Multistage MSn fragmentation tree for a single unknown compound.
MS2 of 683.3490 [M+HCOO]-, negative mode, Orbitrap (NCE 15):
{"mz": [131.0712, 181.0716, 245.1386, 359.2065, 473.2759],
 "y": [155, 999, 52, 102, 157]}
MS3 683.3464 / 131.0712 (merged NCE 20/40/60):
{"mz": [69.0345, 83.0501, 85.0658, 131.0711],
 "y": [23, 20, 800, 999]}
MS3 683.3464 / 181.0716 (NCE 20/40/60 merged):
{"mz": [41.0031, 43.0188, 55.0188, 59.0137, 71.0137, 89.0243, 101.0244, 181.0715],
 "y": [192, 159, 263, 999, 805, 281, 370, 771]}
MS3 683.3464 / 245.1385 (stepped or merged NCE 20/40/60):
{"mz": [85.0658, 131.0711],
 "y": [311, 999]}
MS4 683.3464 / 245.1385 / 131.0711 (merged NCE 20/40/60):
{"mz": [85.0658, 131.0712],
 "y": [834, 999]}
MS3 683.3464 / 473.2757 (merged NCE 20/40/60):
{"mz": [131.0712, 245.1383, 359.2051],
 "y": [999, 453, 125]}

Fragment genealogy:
C31H55O16-, minus C25H44O13 gives C6H11O3-
C31H55O16-, minus C25H42O10 gives C6H13O6-
C31H55O16-, minus C19H34O11 gives C12H21O5-, minus C6H10O2 gives C6H11O3-
C31H55O16-, minus C7H14O7 gives C24H41O9-
1. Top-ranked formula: C30H54O14
2. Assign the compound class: Organic acids and derivatives > Peptidomimetics > Depsipeptides
3. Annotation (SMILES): CCC(C)C(O)C(=O)OC(C(=O)OC(C(=O)OC(C(=O)OCC(O)C(O)C(O)C(O)CO)C(C)CC)C(C)CC)C(C)CC
